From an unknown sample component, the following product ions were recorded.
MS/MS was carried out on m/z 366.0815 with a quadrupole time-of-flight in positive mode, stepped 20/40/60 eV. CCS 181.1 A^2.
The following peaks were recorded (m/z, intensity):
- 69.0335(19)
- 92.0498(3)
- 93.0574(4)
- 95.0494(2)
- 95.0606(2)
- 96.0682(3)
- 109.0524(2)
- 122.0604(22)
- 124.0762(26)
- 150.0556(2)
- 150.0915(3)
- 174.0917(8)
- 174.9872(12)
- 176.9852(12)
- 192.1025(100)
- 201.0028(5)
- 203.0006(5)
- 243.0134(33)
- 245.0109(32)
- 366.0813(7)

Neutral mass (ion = [M+H]+): 366.0815 - 1.0073 = 365.0742 Da.
Elemental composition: C16H20BrN3O2, +0.9 ppm, RDBE 8.
Proposed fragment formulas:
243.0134 C9H12BrN2O+, loss of C7H9NO
192.1025 C11H14NO2+, loss of C5H7BrN2
174.9872 C5H8BrN2+, loss of C11H13NO2
174.0917 C11H12NO+, loss of C5H9BrN2O
124.0762 C7H10NO+, loss of C9H11BrN2O
122.0604 C7H8NO+, loss of C9H13BrN2O
69.0335 C4H5O+, loss of C12H16BrN3O
Fragment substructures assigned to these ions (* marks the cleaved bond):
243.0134 *C(=O)CC(C)n1nc(C)c(Br)c1C
192.1025 *C(C)CC(=O)Nc1ccc(OC)cc1
174.9872 *n1nc(C)c(Br)c1C
124.0762 *Nc1ccc(OC)cc1
Matched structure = 3-(4-bromo-3,5-dimethyl-1H-pyrazol-1-yl)-N-(4-methoxyphenyl)butanamide, C16H20BrN3O2, COc1ccc(NC(=O)CC(C)n2nc(C)c(Br)c2C)cc1
